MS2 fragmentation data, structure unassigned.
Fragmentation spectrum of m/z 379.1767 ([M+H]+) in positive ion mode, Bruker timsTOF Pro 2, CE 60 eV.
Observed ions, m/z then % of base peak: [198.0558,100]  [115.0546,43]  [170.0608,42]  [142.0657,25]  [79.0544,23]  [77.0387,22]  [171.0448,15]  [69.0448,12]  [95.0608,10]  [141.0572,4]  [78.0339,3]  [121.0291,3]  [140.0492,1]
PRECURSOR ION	C21H23N4O3+
FRAGMENTS	198.0558 C12H8NO2+, 171.0448 C11H7O2+, 170.0608 C11H8NO+, 142.0657 C10H8N+, 95.0608 C5H7N2+, 79.0544 C6H7+, 77.0387 C6H5+, 69.0448 C3H5N2+
DIAGNOSTIC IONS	77.0387 = phenyl
FORMULA	C21H22N4O3
RDBE	13
SMILES	O=C(NC1CC(Cn2cccn2)CC1O)c1ccccc1Oc1cccnc1
